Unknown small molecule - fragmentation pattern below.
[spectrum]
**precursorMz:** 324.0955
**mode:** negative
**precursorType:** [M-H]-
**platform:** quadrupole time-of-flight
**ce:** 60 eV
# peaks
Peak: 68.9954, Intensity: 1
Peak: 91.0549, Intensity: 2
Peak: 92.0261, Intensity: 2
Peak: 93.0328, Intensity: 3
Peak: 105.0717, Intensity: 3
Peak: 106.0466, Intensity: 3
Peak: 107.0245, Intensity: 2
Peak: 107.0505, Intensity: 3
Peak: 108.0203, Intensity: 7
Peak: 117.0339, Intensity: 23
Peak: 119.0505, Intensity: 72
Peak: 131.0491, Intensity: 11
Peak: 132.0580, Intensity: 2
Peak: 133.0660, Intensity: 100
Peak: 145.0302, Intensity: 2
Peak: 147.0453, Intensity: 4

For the [M-H]- case the neutral comes to 324.0955 + 1.0073 = 325.1028 Da.
Taking C15H14F3N3O2 from the 60 candidates at 10 ppm (-3.2 ppm error, RDBE 9).
Fragment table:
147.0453 C9H7O2-, loss of C6H6F3N3
133.0660 C9H9O-, loss of C6H4F3N3O
131.0491 C9H7O-, loss of C6H6F3N3O
119.0505 C8H7O-, loss of C7H6F3N3O
117.0339 C8H5O-, loss of C7H8F3N3O
108.0203 C4H2N3O-, loss of C11H11F3O
107.0505 C7H7O-, loss of C8H6F3N3O
Putative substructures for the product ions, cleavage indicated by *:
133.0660 *C1COc2ccccc2C1
131.0491 *C1COc2ccccc2C1
119.0505 *COc1ccccc1C*
117.0339 *COc1ccccc1C*
Result: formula C15H14F3N3O2, SMILES O=C(Nc1cnn(CC(F)(F)F)c1)C1COc2ccccc2C1
